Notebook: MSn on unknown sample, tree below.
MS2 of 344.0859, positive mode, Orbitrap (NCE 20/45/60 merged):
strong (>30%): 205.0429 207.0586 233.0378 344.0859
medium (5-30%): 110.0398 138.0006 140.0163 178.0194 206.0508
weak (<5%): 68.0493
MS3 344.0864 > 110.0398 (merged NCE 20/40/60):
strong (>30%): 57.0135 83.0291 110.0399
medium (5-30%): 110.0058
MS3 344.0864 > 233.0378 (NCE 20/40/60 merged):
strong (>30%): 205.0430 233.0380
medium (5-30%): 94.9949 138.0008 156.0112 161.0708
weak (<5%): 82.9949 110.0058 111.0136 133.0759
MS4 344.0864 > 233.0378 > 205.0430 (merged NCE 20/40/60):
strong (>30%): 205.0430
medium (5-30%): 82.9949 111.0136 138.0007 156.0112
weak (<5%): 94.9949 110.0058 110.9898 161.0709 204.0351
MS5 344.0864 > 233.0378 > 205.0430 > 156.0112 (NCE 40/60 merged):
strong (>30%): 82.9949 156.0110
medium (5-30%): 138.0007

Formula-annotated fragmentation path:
C17H15FN3O2S+ -(C11H10N2O2S)-> C6H5FN+
C17H15FN3O2S+ -(C6H6FN)-> C11H9N2O2S+ -(CO)-> C10H9N2OS+
{"adduct": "[M+H]+", "formula": "C17H14FN3O2S", "smiles": "Cc1c(C(=O)Nc2ccc(F)cc2)sc2nc3n(c(=O)c12)CCC3", "name": "N-(4-fluorophenyl)-3-methyl-4-oxo-4,6,7,8-tetrahydropyrrolo[1,2-a]thieno[2,3-d]pyrimidine-2-carboxamide"}
